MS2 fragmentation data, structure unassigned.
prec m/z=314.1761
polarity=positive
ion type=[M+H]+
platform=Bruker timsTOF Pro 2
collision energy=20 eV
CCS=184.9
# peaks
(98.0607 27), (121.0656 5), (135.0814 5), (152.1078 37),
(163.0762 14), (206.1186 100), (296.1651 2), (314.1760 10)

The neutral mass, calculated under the [M+H]+ assumption, is 314.1761 - 1.0073 = 313.1688 Da.
Mass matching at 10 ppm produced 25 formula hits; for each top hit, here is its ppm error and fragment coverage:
C19H23NO3 +3.3 ppm, 100%
C14H24ClN5O +6.0 ppm, 100%
C13H24N5O2P +6.6 ppm, 100%
C12H20FN7O2 +8.2 ppm, 100%
Fragment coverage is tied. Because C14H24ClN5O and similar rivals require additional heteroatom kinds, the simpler C19H23NO3 is chosen (+3.3 ppm; RDBE 9).
Reading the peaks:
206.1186 C12H16NO2+, loss of C7H8O
163.0762 C10H11O2+, loss of C9H13NO
152.1078 C9H14NO+, loss of C10H10O2
135.0814 C9H11O+, loss of C10H13NO2
121.0656 C8H9O+, loss of C11H15NO2
98.0607 C5H8NO+, loss of C14H16O2
Everything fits 3-(3-methylphenoxy)-N-[2-(4-methylphenoxy)ethyl]propanamide, C19H23NO3, SMILES Cc1ccc(OCCNC(=O)CCOc2cccc(C)c2)cc1.
